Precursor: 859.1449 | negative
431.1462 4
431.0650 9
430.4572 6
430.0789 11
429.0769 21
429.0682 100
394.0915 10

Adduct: [2M-H]-
Neutral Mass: 430.0754
Formula: C21H19ClN2O4S
Fragments: 429.0682 C21H18ClN2O4S-
Instrument: Bruker timsTOF Pro 2
Collision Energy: 60 eV
Ccs: 274.1
